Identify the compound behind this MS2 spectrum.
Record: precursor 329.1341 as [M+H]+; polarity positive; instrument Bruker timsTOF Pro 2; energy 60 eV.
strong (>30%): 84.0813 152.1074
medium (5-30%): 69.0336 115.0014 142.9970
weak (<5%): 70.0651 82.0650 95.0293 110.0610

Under [M+H]+, neutral M equals 329.1341 - 1.0073 = 328.1268 Da.
formula_candidates=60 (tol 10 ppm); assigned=C15H21FN2O3S; error=+3.4 ppm; rdbe=6
Given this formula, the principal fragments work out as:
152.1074 C9H14NO+, loss of C6H8FNO2S
142.9970 C6H4FOS+, loss of C9H18N2O2
115.0014 C5H4FS+, loss of C10H18N2O3
84.0813 C5H10N+, loss of C10H12FNO3S
69.0336 C4H5O+, loss of C11H17FN2O2S
Substructure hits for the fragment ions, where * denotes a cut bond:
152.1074 *CC1CCCN1C(=O)CC(*)C
69.0336 *C(=O)CC(*)C
The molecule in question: 1-[2-(aminomethyl)pyrrolidin-1-yl]-3-(4-fluorobenzenesulfonyl)butan-1-one (C15H21FN2O3S), SMILES CC(CC(=O)N1CCCC1CN)S(=O)(=O)c1ccc(F)cc1.
